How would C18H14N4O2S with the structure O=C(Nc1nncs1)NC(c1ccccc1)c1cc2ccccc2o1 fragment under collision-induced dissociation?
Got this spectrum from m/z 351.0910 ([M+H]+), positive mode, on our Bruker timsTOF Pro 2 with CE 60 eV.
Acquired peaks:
102.013; 30 (C2H4N3S+) / 152.061; 3 / 176.063; 3 / 177.070; 8 (C14H9+) / 178.078; 100 (C14H10+) / 205.066; 2 (C15H9O+) / 206.073; 2 / 207.081; 36 (C15H11O+)
